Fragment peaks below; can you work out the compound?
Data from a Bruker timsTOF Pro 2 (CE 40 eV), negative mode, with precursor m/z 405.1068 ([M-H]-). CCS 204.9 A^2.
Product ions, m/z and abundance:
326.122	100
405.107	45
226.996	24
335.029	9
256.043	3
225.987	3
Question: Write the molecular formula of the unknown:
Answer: C18H22N4O3S2
Question: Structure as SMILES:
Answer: CCC(CC)n1nc(C)cc1C(=O)Nc1nc2ccc(S(C)(=O)=O)cc2s1
Question: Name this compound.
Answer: N-(6-methanesulfonyl-1,3-benzothiazol-2-yl)-3-methyl-1-(pentan-3-yl)-1H-pyrazole-5-carboxamide
